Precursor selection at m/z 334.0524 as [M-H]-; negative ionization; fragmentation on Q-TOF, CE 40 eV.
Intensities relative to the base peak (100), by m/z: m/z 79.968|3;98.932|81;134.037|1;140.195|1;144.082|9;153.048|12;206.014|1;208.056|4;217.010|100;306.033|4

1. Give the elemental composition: C13H18ClNO5S
2. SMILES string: COC(=O)C(CO)NS(=O)(=O)c1cc(C(C)C)ccc1Cl
